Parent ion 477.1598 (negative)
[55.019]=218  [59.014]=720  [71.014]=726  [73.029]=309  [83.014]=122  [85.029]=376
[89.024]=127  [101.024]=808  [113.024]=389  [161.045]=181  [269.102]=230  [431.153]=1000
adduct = [M+HCOO]-
formula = C19H28O11
fragments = 101.024 C4H5O3-, 71.014 C3H3O2-, 59.014 C2H3O2-
diagnostic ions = 113.024 = hexuronic-acid or hexose ring fragment; 59.014 = acetate or sugar cross-ring ion
class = Organooxygen compounds / Carbohydrates and carbohydrate conjugates
groups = alcohol, glycoside, benzene ring
smiles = OCC1OC(OCC2OC(OCc3ccccc3)C(O)C(O)C2O)C(O)C(O)C1O
name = Benzyl gentiobioside
main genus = Prunus
instrument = Orbitrap ID-X, MSn scans merged into one pseudo-MS2
collision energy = merged NCE 15/20/40/60
